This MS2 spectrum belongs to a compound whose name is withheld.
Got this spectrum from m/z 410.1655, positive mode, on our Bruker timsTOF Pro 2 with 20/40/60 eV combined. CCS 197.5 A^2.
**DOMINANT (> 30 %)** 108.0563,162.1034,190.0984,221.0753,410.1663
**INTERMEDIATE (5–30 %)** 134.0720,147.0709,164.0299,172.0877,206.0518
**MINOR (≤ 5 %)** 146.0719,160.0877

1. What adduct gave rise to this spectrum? [M+H]+
2. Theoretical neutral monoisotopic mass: 409.1572
3. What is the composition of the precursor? C21H24N5O2S+
4. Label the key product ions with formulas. 221.0753 C11H13N2OS+, 190.0984 C10H12N3O+, 172.0877 C10H10N3+, 162.1034 C9H12N3+, 134.0720 C7H8N3+, 108.0563 C5H6N3+
5. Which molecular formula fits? C21H23N5O2S
6. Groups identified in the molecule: amide, methoxy, aniline nitrogen, benzene ring, piperidine, thiazole, pyrimidine
7. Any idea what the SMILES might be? COc1ccc(C)cc1-c1csc(NC(=O)C2CCN(c3ncccn3)CC2)n1
